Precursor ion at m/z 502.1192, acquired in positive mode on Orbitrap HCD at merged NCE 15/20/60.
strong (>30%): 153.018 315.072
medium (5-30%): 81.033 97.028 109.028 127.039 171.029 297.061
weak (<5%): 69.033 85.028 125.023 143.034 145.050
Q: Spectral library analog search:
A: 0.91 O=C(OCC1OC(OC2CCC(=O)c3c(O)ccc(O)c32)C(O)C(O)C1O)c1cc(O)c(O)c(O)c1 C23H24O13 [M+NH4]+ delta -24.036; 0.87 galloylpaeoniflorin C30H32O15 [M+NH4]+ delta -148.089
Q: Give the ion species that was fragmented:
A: [M+NH4]+
Q: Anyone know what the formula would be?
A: C20H20O14
Q: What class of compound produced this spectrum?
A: Phenylpropanoids and polyketides / Tannins
Q: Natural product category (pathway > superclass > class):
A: Shikimates and Phenylpropanoids / Phenolic acids (C6-C1)
Q: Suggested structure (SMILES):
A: O=C(OCC1OC(OC(=O)c2cc(O)c(O)c(O)c2)C(O)C(O)C1O)c1cc(O)c(O)c(O)c1
